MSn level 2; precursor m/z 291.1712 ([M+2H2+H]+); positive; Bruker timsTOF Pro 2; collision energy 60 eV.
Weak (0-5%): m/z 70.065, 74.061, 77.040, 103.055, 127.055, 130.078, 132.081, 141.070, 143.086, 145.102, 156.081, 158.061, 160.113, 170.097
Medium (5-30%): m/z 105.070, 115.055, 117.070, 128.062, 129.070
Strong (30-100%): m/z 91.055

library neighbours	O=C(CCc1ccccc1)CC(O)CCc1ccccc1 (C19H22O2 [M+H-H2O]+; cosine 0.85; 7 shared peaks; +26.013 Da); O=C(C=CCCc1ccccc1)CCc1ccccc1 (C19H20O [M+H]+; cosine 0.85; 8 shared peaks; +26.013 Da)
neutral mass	286.1317
formula	C16H18N2O3
fragments	117.070 C9H9+, 115.055 C9H7+, 91.055 C7H7+
smiles	COC(=O)c1cc(CNC2CC2c2ccccc2C)on1
